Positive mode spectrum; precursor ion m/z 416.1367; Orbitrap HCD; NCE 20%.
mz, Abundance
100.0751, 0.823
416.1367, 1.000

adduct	[M+H]+
candidate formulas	C25H16F3N3 (-0.5 ppm), C21H22ClN3O4 (-1.1 ppm), C10H23ClF4N7O2P (+4.5 ppm); 87 CHNOPSFCl formulas within 5 ppm
formula	C21H22ClN3O4
fragments	100.0751 C5H10NO+
diagnostic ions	100.0751 = methylene-morpholinium
smiles	c1cc2onc(CN3CCOCC3)c2cc1NC(=O)C(C)Oc1ccccc1Cl
